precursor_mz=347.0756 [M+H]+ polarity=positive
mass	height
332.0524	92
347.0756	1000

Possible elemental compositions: C8H11ClF4N8O (+0.8 ppm), C10H15Cl2F3N6 (-1.2 ppm), C17H14O8 (-1.6 ppm), C8H13F3N6O4S (+3.5 ppm); 63 CHNOPSFCl formulas within 5 ppm. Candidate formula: C17H14O8. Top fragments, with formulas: 332.0524 C16H12O8+. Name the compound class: Phenylpropanoids and polyketides / Flavonoids. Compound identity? Ganhuangenin. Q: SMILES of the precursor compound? COc1c(O)ccc(O)c1-c1cc(=O)c2c(O)cc(O)c(OC)c2o1. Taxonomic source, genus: Scutellaria. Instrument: Orbitrap ID-X. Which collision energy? 20% (normalized).
